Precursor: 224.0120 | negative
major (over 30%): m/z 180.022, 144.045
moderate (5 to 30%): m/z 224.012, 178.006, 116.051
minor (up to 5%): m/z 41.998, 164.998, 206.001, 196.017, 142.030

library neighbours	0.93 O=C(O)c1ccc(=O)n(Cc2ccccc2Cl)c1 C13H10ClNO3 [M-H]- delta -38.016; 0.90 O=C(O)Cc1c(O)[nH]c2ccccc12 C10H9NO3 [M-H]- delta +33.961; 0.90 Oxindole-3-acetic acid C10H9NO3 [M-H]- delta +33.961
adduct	[M-H]-
neutral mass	225.0193
formula	C10H8ClNO3
fragments	180.022 C9H7ClNO-, 178.006 C9H5ClNO-, 144.045 C9H6NO-, 116.051 C8H6N-, 41.998 CNO-
neutral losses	CO2 (carbon dioxide) to 180.022; CH2O2 (formic acid (or H2O + CO)) to 178.006
diagnostic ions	41.998 = cyanate
smiles	N1C(=O)C(CC(=O)O)c2cc(Cl)ccc21
instrument	Orbitrap ID-X, MSn scans merged into one pseudo-MS2
collision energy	NCE 20/30/40/60 merged
